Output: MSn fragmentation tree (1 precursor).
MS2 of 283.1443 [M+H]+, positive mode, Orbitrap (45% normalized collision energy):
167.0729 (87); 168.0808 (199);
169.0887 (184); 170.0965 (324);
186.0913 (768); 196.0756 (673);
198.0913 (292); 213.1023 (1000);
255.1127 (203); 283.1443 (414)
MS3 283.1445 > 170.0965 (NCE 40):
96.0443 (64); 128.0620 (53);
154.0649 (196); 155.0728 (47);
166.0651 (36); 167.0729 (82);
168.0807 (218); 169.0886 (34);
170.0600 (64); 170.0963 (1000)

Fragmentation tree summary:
C17H19N2O2+ -(C5H7NO2)-> C12H12N+
formula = C17H18N2O2
name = 5-(3-methylphenyl)-N-(oxolan-3-yl)pyridine-3-carboxamide
smiles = Cc1cccc(-c2cncc(C(=O)NC3CCOC3)c2)c1
